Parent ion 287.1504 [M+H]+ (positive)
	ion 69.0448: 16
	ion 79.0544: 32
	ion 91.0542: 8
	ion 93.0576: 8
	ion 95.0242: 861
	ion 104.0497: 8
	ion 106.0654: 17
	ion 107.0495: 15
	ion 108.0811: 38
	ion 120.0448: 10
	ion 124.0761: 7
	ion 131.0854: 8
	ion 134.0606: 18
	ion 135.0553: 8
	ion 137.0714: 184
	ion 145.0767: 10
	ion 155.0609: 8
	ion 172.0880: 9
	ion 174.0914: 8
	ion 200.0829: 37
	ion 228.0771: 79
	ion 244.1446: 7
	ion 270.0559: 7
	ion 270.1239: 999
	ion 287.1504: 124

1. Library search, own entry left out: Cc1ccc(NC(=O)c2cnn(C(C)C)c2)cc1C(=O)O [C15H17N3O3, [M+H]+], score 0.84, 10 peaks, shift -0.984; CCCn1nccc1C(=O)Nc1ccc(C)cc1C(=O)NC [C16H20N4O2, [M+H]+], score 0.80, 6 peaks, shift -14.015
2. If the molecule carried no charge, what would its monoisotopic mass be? 286.1430
3. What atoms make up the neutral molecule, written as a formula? C15H18N4O2
4. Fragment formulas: 270.1239 C15H16N3O2+, 137.0714 C7H9N2O+, 95.0242 C4H3N2O+
5. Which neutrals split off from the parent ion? H3N (ammonia) to 270.1239
6. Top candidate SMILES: Cc1ccc(C(N)=O)cc1NC(=O)c1cnn(C(C)C)c1
7. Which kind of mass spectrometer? Orbitrap ID-X
8. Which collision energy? stepped or merged NCE 15/20/30/60
